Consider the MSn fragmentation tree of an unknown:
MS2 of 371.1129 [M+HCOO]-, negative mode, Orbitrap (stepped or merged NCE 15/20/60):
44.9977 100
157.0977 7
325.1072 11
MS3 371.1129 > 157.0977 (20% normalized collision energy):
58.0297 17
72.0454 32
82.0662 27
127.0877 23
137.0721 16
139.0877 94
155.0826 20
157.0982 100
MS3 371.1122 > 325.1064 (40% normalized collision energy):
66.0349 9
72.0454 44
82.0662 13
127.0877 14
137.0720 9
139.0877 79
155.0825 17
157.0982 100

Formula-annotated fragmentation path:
C15H20ClN4O5- -(C8H7ClN2O3)-> C7H13N2O2-
C15H20ClN4O5- -(CH2O2)-> C14H18ClN4O3-
Question: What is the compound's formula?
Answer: C14H19ClN4O3
Question: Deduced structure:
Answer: CNC(=O)CC1CN(C(=O)NCc2ncccc2Cl)CC1O
Question: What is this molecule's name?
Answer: rac-(3R,4S)-N-[(3-chloropyridin-2-yl)methyl]-3-hydroxy-4-[(methylcarbamoyl)methyl]pyrrolidine-1-carboxamide
